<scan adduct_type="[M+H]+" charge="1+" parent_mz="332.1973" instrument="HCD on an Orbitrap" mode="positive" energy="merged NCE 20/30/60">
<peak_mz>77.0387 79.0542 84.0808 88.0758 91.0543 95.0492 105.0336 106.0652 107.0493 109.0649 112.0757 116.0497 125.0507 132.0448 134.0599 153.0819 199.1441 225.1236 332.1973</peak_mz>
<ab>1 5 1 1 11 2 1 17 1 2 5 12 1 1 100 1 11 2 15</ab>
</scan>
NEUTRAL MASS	331.1896
PRECURSOR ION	C18H26N3O3+
FRAGMENTS	199.1441 C10H19N2O2+, 134.0599 C8H8NO+, 116.0497 C8H6N+, 106.0652 C7H8N+, 91.0543 C7H7+
FORMULA	C18H25N3O3
RDBE	8
GROUPS	amide; aniline nitrogen; benzene ring; piperidine; morpholine
SMILES	CNc1ccccc1C(=O)N1CCC(C(=O)N2CCOCC2)CC1
